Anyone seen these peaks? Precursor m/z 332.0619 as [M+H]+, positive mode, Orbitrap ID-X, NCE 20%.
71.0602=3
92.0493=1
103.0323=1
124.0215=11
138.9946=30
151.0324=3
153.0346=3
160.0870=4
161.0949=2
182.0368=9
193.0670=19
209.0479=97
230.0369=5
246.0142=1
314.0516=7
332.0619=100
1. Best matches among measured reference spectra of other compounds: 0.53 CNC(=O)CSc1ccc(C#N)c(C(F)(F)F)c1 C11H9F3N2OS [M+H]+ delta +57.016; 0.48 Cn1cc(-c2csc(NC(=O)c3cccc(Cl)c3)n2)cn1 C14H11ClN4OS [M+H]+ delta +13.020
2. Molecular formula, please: C16H14ClN3OS
3. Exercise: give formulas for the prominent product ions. 209.0479 C10H10ClN2O+; 138.9946 C7H4ClO+; 124.0215 C6H6NS+
4. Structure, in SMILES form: O=C(c1cccc(Cl)c1)N1CCN=C1SCc1cccnc1
